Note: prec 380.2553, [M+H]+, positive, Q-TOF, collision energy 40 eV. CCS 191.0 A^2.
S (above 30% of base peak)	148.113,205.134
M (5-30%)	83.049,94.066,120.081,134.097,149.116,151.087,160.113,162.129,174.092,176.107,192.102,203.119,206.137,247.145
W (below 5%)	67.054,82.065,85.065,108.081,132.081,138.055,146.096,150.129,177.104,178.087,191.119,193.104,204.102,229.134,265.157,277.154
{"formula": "C20H33N3O4", "smiles": "N(C)C(=O)c1ccc(C2CCCCN2CC(O)COC2CCOCC2)n1C"}
